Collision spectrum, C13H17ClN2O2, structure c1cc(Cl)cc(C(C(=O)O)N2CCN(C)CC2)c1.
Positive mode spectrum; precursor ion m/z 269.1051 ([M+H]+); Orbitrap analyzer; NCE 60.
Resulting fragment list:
42.034 22 C2H4N+
58.065 999 C3H8N+
70.065 36 C4H8N+
95.049 26
100.099 21 C5H12N2+
101.107 70 C5H13N2+
113.015 29 C6H6Cl+
125.015 63 C7H6Cl+
